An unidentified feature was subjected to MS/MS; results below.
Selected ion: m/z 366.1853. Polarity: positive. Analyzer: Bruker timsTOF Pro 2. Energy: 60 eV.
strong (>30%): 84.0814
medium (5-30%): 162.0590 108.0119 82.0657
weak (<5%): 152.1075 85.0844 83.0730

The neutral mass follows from [M+H]+ as 366.1853 - 1.0073 = 365.1780 Da.
The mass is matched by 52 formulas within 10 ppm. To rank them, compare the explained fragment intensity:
C18H25ClFN5 -0.6 ppm, 97%
C18H27N3O3S +1.9 ppm, 97%
C19H20FN7 +4.4 ppm, 97%
C18H27N3O3S and C19H20FN7 tie on the fragments. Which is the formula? C18H27N3O3S (+1.9 ppm, RDBE 7).
With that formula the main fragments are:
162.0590 C6H12NO2S+, loss of C12H16N2O
108.0119 C2H6NO2S+, loss of C16H22N2O
84.0814 C5H10N+, loss of C13H18N2O3S; tetrahydropyridinium (piperidine type)
83.0730 C5H9N+, loss of C13H19N2O3S
82.0657 C5H8N+, loss of C13H20N2O3S
Assign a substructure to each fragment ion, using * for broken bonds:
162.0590 *C1CCN(S(C)(=O)=O)CC1
Taken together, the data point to CS(=O)(=O)N1CCC(C(=O)N2CCCC(Nc3ccccc3)C2)CC1 (C18H27N3O3S).
